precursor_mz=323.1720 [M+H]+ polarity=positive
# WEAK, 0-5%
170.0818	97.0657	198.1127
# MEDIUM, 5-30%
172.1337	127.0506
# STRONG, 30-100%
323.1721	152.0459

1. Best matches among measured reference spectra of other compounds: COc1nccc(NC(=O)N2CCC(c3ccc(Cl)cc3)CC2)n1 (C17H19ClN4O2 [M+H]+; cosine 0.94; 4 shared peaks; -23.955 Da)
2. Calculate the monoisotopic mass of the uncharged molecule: 322.1641
3. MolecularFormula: C15H22N4O4
4. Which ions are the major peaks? 172.1337 C9H18NO2+; 152.0459 C6H6N3O2+; 127.0506 C5H7N2O2+
5. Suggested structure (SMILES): COc1nccc(NC(=O)N2CC(C)OC3(CCOCC3)C2)n1
6. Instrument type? Bruker timsTOF Pro 2
7. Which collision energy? 20 eV
8. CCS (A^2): 181.8
